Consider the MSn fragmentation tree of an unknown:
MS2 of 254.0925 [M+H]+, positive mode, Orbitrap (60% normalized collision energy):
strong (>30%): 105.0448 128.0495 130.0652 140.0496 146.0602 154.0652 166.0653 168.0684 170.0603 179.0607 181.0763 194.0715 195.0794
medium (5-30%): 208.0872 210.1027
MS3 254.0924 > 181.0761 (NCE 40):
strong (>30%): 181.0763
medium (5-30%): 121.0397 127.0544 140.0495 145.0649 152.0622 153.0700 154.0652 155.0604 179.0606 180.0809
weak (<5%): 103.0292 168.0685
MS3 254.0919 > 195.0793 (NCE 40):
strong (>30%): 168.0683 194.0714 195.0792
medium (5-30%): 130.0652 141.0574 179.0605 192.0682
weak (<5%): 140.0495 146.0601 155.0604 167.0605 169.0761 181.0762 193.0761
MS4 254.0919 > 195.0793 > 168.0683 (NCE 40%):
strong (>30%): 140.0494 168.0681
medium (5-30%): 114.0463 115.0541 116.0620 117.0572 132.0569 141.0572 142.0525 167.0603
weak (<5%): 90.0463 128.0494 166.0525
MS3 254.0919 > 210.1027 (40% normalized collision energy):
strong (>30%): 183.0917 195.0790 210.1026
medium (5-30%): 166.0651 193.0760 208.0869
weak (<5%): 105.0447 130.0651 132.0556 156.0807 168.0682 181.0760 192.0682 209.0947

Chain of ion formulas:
C14H12N3O2+ -(C2H3O2)-> C12H9N3+ -(CHN)-> C11H8N2+
C14H12N3O2+ -(CO2)-> C13H12N3+
FORMULA: C14H11N3O2
SMILES: Cn1nc(C(=O)O)c2c(-c3ccccc3)ccnc21
